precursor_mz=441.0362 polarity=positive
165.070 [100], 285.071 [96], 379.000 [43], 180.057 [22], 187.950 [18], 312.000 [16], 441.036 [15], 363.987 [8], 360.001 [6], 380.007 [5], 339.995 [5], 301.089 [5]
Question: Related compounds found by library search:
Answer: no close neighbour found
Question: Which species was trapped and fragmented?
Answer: [M+H]+
Question: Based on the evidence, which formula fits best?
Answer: C17H15BrF2N4O3
Question: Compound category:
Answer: Benzoic acids and derivatives
Question: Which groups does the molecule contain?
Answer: amide, alcohol, aniline nitrogen, benzene ring, imidazole, aryl fluoride, aryl bromide
Question: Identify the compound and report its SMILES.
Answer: Brc1ccc(Nc2c(C(=O)NOCCO)cc3c(ncn3C)c2F)c(F)c1
Question: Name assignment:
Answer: Binimetinib
Question: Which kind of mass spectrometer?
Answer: Orbitrap ID-X
Question: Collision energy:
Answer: NCE 30
